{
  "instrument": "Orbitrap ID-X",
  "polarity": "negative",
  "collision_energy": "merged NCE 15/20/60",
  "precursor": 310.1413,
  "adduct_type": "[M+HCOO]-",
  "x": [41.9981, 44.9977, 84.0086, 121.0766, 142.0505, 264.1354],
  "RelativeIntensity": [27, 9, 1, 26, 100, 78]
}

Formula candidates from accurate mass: C13H19N3O3 (+1.7 ppm), C11H24NO4P (-4.5 ppm), C8H20ClN7O (+4.9 ppm); 5 CHNOPSFCl formulas within 5 ppm. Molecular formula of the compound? C13H19N3O3. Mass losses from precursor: CH2O2 (formic acid from the adduct) to 264.1354. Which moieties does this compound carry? alcohol; urea; pyridine. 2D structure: Cc1ccc(NC(=O)NC2(CO)CCOC2)c(C)n1.
